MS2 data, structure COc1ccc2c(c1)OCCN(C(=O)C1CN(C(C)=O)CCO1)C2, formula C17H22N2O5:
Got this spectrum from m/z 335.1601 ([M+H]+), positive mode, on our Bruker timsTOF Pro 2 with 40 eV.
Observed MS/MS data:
* 86.0606;100 <C4H8NO+>
* 98.0606;2 <C5H8NO+>
* 114.0553;66 <C5H8NO2+>
* 128.0709;21 <C6H10NO2+>
* 137.0600;6 <C8H9O2+>
* 157.0973;5 <C7H13N2O2+>
* 199.1083;14 <C9H15N2O3+>
CCS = 175.0
